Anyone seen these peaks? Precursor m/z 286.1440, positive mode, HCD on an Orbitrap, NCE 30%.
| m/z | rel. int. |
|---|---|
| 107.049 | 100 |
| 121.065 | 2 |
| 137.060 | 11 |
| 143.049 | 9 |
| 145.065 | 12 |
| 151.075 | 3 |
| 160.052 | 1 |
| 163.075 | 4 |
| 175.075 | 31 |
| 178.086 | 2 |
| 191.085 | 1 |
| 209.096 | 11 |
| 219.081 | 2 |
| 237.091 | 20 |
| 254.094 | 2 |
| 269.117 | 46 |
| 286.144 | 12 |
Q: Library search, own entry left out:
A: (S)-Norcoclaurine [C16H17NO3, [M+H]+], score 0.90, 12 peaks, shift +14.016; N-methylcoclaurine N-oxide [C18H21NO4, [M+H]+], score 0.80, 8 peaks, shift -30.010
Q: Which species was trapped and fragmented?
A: [M+H]+
Q: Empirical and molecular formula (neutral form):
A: C17H19NO3
Q: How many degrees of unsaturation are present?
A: 9
Q: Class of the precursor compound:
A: Organoheterocyclic compounds > Isoquinolines and derivatives
Q: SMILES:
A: COc1cc2c(cc1O)C(Cc1ccc(O)cc1)NCC2
Q: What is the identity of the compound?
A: Coclaurine
